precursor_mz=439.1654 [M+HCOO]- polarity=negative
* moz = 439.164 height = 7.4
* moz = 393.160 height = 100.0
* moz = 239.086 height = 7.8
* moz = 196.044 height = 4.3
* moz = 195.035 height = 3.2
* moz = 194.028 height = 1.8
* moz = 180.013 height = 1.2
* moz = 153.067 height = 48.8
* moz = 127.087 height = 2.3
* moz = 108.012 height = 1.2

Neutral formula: C18H26N4O4S
Top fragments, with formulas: 393.160 C18H25N4O4S-, 239.086 C11H15N2O2S-, 196.044 C9H10NO2S-, 153.067 C7H9N2O2-
Which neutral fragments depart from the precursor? CH2O2 (formic acid from the adduct) to 393.160
Canonical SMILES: CN(C)S(=O)(=O)c1cccc2c1CCN(C(=O)NCC1(C)CCC(=O)N1)C2
MS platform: Bruker timsTOF Pro 2
Which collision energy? 20/40/60 eV combined
CCS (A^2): 195.4
